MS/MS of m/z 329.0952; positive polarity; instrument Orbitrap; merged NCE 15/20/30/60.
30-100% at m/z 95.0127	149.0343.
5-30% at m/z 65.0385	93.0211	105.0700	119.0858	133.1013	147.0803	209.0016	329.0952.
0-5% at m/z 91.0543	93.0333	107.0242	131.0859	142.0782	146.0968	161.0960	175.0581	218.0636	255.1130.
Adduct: [M+H]+
Fragments: 209.0016 C8H5N2O3S+; 133.1013 C10H13+; 105.0700 C8H9+
Formula: C17H16N2O3S
Rdbe: 11
Smiles: Cc1cc(C)c(C(=O)CSc2nnc(-c3ccco3)o2)c(C)c1
Name: 2-(5-(2-furyl)(1,3,4-oxadiazol-2-ylthio))-1-(2,4,6-trimethylphenyl)ethan-1-one
